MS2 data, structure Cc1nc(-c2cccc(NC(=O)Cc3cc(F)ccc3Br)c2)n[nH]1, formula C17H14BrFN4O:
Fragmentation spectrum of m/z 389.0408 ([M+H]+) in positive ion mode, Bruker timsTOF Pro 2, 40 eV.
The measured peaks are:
strong (>30%): 175.098 [C9H11N4+] 186.956 [C7H5BrF+] 389.042 [C17H15BrFN4O+]
medium (5-30%): 134.072 174.090 201.078 [C10H9N4O+]
weak (<5%): 119.061 158.072 [C9H8N3+] 173.082 [C9H9N4+] 176.082 371.029 [C17H13BrFN4+]
CCS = 189.1
